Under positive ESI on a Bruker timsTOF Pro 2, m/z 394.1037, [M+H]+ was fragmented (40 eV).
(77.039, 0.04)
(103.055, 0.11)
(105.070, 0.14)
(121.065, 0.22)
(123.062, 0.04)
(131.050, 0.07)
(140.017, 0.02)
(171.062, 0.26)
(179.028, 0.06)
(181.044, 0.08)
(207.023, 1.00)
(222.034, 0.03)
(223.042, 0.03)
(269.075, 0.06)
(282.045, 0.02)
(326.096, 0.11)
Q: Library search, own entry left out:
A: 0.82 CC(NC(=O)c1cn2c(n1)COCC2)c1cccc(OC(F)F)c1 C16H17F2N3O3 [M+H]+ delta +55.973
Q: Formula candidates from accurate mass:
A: C18H17F2N3O3S (+1.4 ppm), C12H19F4N3O5S (-4.4 ppm), C17H25ClFNO2S2 (-8.9 ppm); 160 CHNOPSFCl formulas within 10 ppm
Q: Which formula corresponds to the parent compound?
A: C18H17F2N3O3S
Q: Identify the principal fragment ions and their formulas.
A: 181.044 C8H9N2OS+; 179.028 C8H7N2OS+; 171.062 C9H9F2O+; 121.065 C8H9O+; 105.070 C8H9+
Q: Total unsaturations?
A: 11
Q: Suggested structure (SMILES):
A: Cc1c(C(=O)NCCc2ccc(OC(F)F)cc2)sc2ncn(C)c(=O)c12
